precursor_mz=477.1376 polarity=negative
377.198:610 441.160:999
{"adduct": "[M+Cl]-", "candidate_formulas": "C16H31ClF4N2O3S (+0.4 ppm), C19H27FN4O5S (-1.0 ppm), C16H29Cl2F5N4 (-1.7 ppm), C17H27ClN8O2S (+3.6 ppm), C15H29ClFN6O4P (+4.9 ppm); 106 CHNOPSFCl formulas within 5 ppm", "formula": "C19H27FN4O5S", "fragments": "441.160 C19H26FN4O5S-; 377.198 C19H26FN4O3-", "smiles": "CN1c2cc(F)c(NC(=O)C3CCCN(C(=O)OC(C)(C)C)C3)cc2N(C)S1(=O)=O", "instrument": "Orbitrap ID-X", "collision_energy": "15% (normalized)"}
